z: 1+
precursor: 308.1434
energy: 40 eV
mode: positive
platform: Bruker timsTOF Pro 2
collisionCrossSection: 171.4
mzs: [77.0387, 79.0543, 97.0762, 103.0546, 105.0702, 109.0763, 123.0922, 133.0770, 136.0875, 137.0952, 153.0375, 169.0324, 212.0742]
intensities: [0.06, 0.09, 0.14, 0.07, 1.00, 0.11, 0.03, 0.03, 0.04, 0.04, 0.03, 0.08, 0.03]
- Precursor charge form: [M+H]+
- So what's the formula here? C15H21N3O2S
- Give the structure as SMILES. Cc1cc(C)n(CCNS(=O)(=O)c2ccc(C)c(C)c2)n1
- Compound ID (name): N-[2-(3,5-dimethyl-1H-pyrazol-1-yl)ethyl]-3,4-dimethylbenzene-1-sulfonamide
